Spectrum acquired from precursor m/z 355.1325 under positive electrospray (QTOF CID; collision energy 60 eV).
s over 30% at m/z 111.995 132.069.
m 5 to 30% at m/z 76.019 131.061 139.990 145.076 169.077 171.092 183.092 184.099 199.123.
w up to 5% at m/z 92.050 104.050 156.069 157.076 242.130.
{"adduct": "[M+H]+", "precursor_ion": "C19H20ClN4O+", "fragments": "199.123 C13H15N2+; 183.092 C12H11N2+; 171.092 C11H11N2+; 145.076 C9H9N2+; 132.069 C8H8N2+; 131.061 C8H7N2+; 111.995 C5H3ClN+; 76.019 C5H2N+", "formula": "C19H19ClN4O", "groups": "amide; benzene ring; pyridine; piperidine; imidazole; aryl chloride", "smiles": "O=C(c1ccc(Cl)cn1)N1CCC(Cc2nc3ccccc3[nH]2)CC1"}
